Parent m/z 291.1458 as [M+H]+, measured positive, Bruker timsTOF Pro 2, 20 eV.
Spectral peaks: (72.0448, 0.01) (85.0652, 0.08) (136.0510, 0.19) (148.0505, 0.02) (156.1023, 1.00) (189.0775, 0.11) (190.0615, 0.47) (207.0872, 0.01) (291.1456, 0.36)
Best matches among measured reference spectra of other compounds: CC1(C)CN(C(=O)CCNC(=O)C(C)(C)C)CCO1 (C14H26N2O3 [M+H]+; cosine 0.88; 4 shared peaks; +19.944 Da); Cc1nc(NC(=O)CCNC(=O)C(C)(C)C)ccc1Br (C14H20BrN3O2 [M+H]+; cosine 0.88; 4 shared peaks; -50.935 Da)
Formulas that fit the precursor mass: C14H18N4O3 (+2.2 ppm), C12H20F2N4S (+2.9 ppm), C9H18F4N4O2 (+6.7 ppm), C14H21ClF2N2 (+8.2 ppm), C11H22N4O3S (-9.4 ppm); 18 CHNOPSFCl formulas within 10 ppm
What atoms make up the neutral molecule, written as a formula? C14H18N4O3
IHD? 8
SMILES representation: CC1(NC(=O)CCn2nc3ccccn3c2=O)CCOC1
Molecule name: N-(3-methyloxolan-3-yl)-3-{3-oxo-2H,3H-[1,2,4]triazolo[4,3-a]pyridin-2-yl}propanamide
